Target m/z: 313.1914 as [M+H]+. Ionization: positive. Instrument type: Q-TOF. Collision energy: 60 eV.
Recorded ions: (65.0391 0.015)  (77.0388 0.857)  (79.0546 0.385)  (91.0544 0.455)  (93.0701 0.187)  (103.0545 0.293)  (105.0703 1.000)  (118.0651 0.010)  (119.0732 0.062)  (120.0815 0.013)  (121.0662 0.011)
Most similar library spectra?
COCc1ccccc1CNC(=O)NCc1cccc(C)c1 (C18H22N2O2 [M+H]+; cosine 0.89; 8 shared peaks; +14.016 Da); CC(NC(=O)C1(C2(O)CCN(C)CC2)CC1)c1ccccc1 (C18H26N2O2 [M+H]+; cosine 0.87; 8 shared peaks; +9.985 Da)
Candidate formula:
C19H24N2O2
Annotate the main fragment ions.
119.0732 C8H9N+; 105.0703 C8H9+; 103.0545 C8H7+; 93.0701 C7H9+; 91.0544 C7H7+; 79.0546 C6H7+; 77.0388 C6H5+
Top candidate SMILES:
CCOCc1ccc(CNC(=O)NCc2ccc(C)cc2)cc1
